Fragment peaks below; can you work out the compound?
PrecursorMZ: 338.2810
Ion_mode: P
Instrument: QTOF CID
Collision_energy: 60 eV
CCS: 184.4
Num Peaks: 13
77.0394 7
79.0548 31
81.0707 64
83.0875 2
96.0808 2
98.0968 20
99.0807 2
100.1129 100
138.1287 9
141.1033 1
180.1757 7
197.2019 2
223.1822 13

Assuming [M+H]+, subtracting the adduct gives 338.2810 - 1.0073 = 337.2737 Da for the neutral.
Considering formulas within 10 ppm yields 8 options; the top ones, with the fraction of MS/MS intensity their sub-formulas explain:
C19H35N3O2 +2.4 ppm, 97%
C12H32FN9O +6.9 ppm, 51%
C24H35N -9.6 ppm, 92%
Peak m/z 223.1822 is consistent with C13H23N2O+, a subformula of C19H35N3O2 but not of C24H35N.
C19H35N3O2 was retained as the molecular formula: +2.4 ppm, RDBE 4, best fragment agreement.
Formulas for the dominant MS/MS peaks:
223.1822 C13H23N2O+, loss of C6H13NO
100.1129 C6H14N+, loss of C13H22N2O2
98.0968 C6H12N+, loss of C13H24N2O2
81.0707 C6H9+, loss of C13H27N3O2
79.0548 C6H7+, loss of C13H29N3O2
Q: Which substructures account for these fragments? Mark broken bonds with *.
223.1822 *C(=O)NC1CCC(N2CCC(C)CC2)CC1
100.1129 *N1CCC(C)CC1
98.0968 *N1CCC(C)CC1
These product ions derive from CC1CCN(C2CCC(NC(=O)NCC3(CCO)CC3)CC2)CC1, molecular formula C19H35N3O2.
